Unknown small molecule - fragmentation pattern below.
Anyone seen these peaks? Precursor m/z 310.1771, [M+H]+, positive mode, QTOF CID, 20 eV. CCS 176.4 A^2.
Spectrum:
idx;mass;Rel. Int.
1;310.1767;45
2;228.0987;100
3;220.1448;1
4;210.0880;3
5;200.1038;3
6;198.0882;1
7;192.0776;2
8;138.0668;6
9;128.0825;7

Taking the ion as [M+H]+, the neutral mass is 310.1771 - 1.0073 = 309.1698 Da.
Elemental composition C15H23N3O4 (+3.1 ppm, RDBE 6), picked from 21 formulas within 10 ppm.
Given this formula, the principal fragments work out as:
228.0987 C9H14N3O4+, loss of C6H10
200.1038 C8H14N3O3+, loss of C7H10O
138.0668 C6H8N3O+, loss of C9H16O3
128.0825 C5H10N3O+, loss of C10H14O3
Output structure Cc1c(NC(=O)C2(O)COC2)c(=O)n(C2CCCCC2)n1C, formula C15H23N3O4.
